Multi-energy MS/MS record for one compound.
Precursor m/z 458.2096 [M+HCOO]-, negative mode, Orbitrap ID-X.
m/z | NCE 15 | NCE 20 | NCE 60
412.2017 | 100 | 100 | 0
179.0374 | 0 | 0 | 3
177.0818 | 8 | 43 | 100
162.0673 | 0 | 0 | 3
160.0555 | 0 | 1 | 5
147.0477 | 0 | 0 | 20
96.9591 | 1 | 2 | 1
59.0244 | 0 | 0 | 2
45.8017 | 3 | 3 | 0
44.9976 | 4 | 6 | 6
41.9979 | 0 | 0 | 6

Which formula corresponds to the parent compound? C23H28FN3O3
Inferred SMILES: COc1ccc(C(NC(=O)NCCc2c[nH]c3ccc(F)cc23)C(C)C)cc1OC
